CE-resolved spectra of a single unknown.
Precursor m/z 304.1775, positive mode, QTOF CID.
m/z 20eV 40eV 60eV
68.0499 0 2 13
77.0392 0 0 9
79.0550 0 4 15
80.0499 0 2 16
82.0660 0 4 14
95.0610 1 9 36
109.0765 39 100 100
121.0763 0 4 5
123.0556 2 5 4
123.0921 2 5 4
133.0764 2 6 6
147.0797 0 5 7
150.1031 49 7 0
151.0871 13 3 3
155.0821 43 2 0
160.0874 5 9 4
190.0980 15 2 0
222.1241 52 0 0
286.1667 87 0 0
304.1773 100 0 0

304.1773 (C15H22N5O2+) is most intense at low collision energy but is overtaken by 109.0765 (C6H9N2+) at high collision energy.
Q: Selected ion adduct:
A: [M+H]+
Q: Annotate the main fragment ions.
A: 286.1667 C15H20N5O+, 222.1241 C11H16N3O2+, 190.0980 C10H12N3O+, 151.0871 C8H11N2O+, 150.1031 C8H12N3+, 109.0765 C6H9N2+, 95.0610 C5H7N2+, 82.0660 C5H8N+
Q: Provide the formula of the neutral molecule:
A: C15H21N5O2
Q: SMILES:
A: Cc1cc(C)n(CC(=O)NC2CCOC2c2ccnn2C)n1
Q: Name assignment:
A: 2-(3,5-dimethyl-1H-pyrazol-1-yl)-N-[(2S,3S)-2-(1-methyl-1H-pyrazol-5-yl)oxolan-3-yl]acetamide
